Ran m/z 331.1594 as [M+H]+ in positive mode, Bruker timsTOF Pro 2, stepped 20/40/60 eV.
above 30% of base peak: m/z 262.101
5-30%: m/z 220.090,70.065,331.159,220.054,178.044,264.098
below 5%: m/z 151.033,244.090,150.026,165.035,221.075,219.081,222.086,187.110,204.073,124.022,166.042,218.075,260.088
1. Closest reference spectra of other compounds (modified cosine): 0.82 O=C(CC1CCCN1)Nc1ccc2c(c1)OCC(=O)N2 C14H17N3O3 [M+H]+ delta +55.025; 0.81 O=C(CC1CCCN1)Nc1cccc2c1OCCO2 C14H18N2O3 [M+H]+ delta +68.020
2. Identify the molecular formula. C17H22N4OS
3. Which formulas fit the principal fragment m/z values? 262.101 C13H16N3OS+; 244.090 C13H14N3S+; 220.090 C11H14N3S+; 220.054 C10H10N3OS+; 178.044 C8H8N3S+; 151.033 C7H7N2S+; 150.026 C7H6N2S+; 70.065 C4H8N+
4. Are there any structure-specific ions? 70.065 = pyrrolinium (proline/pyrrolidine immonium)
5. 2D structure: O=C(CC1CCCN1)Nc1ccc2nc(N3CCCC3)sc2c1
